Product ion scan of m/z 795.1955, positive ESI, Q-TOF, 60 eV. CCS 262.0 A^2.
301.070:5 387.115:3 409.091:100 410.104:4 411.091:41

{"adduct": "[2M+Na]+", "neutral_mass": "386.1033", "formula": "C20H19ClN2O4", "rdbe": "12"}
